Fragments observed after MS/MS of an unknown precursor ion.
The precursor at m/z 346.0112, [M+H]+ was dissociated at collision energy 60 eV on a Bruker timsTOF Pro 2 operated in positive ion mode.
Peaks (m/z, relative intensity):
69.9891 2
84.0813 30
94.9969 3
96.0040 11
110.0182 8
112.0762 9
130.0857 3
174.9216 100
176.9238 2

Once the [M+H]+ adduct is accounted for, M = 346.0112 - 1.0073 = 345.0039 Da.
The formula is C13H16BrNO3S (+1.4 ppm, RDBE 6).
Assign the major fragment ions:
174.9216 C5H4BrS+, loss of C8H13NO3
112.0762 C6H10NO+, loss of C7H7BrO2S
110.0182 C6H6S+, loss of C7H11BrNO3
96.0040 C5H4S+, loss of C8H13BrNO3
94.9969 C5H3S+, loss of C8H14BrNO3
84.0813 C5H10N+, loss of C8H7BrO3S; tetrahydropyridinium (piperidine type)
Assign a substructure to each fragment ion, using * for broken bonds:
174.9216 *Cc1cc(Br)cs1
110.0182 *CCc1cc(*)cs1
96.0040 *Cc1cc(*)cs1
94.9969 *Cc1cc(*)cs1
The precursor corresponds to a C13H16BrNO3S species with structure O=C(O)C1CCCN(C(=O)CCc2cc(Br)cs2)C1.
